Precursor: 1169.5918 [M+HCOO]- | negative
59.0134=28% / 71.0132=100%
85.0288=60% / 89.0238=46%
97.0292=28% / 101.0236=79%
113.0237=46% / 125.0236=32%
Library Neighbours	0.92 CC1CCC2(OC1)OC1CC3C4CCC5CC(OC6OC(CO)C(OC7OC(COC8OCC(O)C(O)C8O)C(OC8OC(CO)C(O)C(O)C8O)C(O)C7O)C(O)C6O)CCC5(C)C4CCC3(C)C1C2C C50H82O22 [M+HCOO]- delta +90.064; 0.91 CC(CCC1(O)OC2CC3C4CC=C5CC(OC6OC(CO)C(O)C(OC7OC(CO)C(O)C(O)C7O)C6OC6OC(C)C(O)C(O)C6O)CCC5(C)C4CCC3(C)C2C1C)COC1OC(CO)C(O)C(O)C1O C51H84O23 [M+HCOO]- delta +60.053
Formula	C54H92O24
Diagnostic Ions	113.0237 = hexuronic-acid or hexose ring fragment; 59.0134 = acetate or sugar cross-ring ion
Rdbe	9
Np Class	Terpenoids; Triterpenoids; Cucurbitane triterpenoids
Name	Siamenoside I
Smiles	CC(CCC(OC1OC(COC2OC(CO)C(O)C(O)C2O)C(O)C(O)C1OC1OC(CO)C(O)C(O)C1O)C(C)(C)O)C1CCC2(C)C3CC=C4C(CCC(OC5OC(CO)C(O)C(O)C5O)C4(C)C)C3(C)C(O)CC12C
Main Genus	Siraitia
Instrument	Orbitrap ID-X
Collision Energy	60% (normalized)
